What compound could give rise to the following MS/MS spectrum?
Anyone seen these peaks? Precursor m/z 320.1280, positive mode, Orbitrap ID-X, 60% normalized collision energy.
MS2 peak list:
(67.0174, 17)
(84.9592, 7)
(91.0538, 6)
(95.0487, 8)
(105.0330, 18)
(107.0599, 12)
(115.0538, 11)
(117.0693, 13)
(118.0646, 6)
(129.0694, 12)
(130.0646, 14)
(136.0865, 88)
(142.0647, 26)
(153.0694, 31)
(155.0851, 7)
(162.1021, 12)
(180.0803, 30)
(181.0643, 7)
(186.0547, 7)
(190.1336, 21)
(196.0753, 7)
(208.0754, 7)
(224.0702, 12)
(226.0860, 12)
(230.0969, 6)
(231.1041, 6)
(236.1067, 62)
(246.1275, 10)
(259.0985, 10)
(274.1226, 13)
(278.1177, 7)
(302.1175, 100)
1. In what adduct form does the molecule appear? [M+H]+
2. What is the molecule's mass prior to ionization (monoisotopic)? 319.1208
3. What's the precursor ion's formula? C20H18NO3+
4. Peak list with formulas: 302.1175 C20H16NO2+, 274.1226 C19H16NO+, 259.0985 C18H13NO+, 246.1275 C18H16N+, 236.1067 C16H14NO+, 226.0860 C14H12NO2+, 224.0702 C14H10NO2+, 180.0803 C13H10N+
5. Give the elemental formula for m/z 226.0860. C14H12NO2+
6. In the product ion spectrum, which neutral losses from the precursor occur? H2O (water) to 302.1175
7. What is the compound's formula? C20H17NO3
8. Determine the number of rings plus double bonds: 13
9. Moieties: ketone; phenol; benzene ring; pyridine
10. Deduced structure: c1cccc(-c2c(C)c(O)c(C(C)=O)c(=O)n2-c2ccccc2)c1
11. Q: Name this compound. 3-acetyl-4-hydroxy-5-methyl-1,6-diphenyl-2(1H)-pyridinone
